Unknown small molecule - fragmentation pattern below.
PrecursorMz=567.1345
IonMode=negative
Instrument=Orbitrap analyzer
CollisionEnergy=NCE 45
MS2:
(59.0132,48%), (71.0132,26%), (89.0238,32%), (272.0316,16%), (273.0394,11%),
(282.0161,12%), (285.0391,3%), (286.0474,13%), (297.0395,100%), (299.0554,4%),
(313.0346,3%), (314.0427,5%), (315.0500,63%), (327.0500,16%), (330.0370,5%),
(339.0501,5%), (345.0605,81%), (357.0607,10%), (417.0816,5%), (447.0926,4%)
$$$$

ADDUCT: [M-H]-
NEUTRAL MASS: 568.1428
PRECURSOR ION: C25H27O15-
FRAGMENTS: 345.0605 C17H13O8-, 327.0500 C17H11O7-, 315.0500 C16H11O7-, 297.0395 C16H9O6-, 272.0316 C14H8O6-, 89.0238 C3H5O3-, 71.0132 C3H3O2-, 59.0132 C2H3O2-
DIAGNOSTIC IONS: 59.0132 = acetate or sugar cross-ring ion
FORMULA: C25H28O15
RDBE: 12
CLASS: Organoheterocyclic compounds / Benzopyrans
NP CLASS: Shikimates and Phenylpropanoids > Xanthones > Plant xanthones
GROUPS: phenol, alcohol, methoxy, benzene ring
SMILES: COc1cc2c(=O)c3c(O)c(C4OC(CO)C(O)C(O)C4OC4OCC(O)(CO)C4O)c(O)cc3oc2cc1O
NAME: Polygalaxanthone XI
